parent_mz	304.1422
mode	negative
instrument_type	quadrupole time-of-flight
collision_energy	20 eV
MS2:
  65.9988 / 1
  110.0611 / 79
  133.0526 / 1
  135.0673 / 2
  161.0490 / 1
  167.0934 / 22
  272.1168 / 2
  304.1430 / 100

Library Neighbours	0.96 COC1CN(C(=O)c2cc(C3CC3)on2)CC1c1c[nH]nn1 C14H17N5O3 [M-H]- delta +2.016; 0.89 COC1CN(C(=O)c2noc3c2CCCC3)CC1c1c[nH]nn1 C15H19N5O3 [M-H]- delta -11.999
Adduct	[M-H]-
Candidate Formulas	C14H19N5O3 (+2.3 ppm), C12H21F2N5S (+3.0 ppm), C11H23ClF3N3O (+4.3 ppm), C12H16FN9 (-5.9 ppm), C13H23NO7 (+6.6 ppm); 18 CHNOPSFCl formulas within 10 ppm
Formula	C14H19N5O3
Fragments	167.0934 C7H11N4O-, 110.0611 C6H8NO-
Smiles	COC1CN(C(=O)c2cc(C(C)C)on2)CC1c1c[nH]nn1
Name	4-[(3S,4S)-4-methoxy-1-[5-(propan-2-yl)-1,2-oxazole-3-carbonyl]pyrrolidin-3-yl]-1H-1,2,3-triazole
